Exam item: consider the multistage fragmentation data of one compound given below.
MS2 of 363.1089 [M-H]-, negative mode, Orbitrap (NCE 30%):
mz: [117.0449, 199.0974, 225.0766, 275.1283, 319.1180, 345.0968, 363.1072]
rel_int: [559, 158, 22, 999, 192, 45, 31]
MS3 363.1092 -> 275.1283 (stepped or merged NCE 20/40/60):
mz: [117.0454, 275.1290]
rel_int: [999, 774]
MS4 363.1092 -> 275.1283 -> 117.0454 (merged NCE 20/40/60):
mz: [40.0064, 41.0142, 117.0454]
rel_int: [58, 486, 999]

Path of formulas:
C19H15N4O4- -(C2O4)-> C17H15N4-
Formula	C19H16N4O4
Smiles	Cc1cc(Nc2ccccc2C(=O)O)nc(Nc2cccc(C(=O)O)c2)n1
